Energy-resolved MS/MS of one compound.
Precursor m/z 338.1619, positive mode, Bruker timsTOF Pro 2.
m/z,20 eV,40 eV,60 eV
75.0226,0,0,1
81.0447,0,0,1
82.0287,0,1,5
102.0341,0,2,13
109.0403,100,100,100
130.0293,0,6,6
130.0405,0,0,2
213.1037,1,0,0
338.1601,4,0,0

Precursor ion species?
[M+H]+
What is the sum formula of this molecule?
C18H19N5O2
Top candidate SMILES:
c1(C(=O)NC2CCN(C(=O)c3ccc(C#N)cc3)CC2)cnn(C)c1
